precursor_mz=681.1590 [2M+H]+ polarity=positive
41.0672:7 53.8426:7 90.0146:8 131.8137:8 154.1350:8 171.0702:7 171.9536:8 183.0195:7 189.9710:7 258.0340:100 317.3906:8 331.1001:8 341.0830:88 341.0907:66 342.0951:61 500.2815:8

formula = C14H17ClN4O2S
name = 3-[1-(3-chloro-4-methylbenzenesulfonyl)pyrrolidin-2-yl]-4-methyl-4H-1,2,4-triazole
smiles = Cc1ccc(S(=O)(=O)N2CCCC2c2nncn2C)cc1Cl
instrument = Bruker timsTOF Pro 2
collision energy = 20/40/60 eV combined
ccs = 242.1
